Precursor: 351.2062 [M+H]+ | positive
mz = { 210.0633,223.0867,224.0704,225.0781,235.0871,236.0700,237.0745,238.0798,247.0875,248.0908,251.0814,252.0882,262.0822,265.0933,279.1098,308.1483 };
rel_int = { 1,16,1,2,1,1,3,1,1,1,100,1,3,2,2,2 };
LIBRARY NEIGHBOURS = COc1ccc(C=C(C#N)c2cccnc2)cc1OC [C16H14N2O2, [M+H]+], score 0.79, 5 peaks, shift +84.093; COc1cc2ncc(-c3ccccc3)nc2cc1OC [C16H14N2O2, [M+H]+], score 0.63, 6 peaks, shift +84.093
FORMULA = C22H26N2O2
GROUPS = ketone, aniline nitrogen, benzene ring
NAME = Solvent blue 35
SMILES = CCCCNc1ccc(NCCCC)c2c1C(=O)c1ccccc1C2=O
INSTRUMENT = Orbitrap ID-X
COLLISION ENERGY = NCE 60%
